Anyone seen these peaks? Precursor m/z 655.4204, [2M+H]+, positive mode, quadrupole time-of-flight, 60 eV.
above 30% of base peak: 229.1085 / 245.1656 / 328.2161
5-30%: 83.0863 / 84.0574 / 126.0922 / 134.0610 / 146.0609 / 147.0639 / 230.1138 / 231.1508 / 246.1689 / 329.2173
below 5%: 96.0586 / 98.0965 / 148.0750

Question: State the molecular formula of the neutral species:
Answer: C18H25N5O
Question: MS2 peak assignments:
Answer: 328.2161 C18H26N5O+, 245.1656 C15H21N2O+, 231.1508 C14H19N2O+, 229.1085 C12H13N4O+, 126.0922 C7H12NO+
Question: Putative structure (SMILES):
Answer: Cc1cc(C(=O)N2CCCC(C)C2)ccc1NCc1ncnn1C
